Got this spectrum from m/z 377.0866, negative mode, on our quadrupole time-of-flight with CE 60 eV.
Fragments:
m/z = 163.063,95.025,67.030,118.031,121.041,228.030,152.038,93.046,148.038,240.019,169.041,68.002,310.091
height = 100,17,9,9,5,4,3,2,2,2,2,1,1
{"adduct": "[M-H]-", "formula": "C17H16F2N4O2S", "rdbe": "11", "groups": "amide; benzene ring; imidazole; thiazole", "smiles": "c1cc(-c2nc(NC(=O)C(C)n3ccnc3)sc2C)ccc1OC(F)F"}
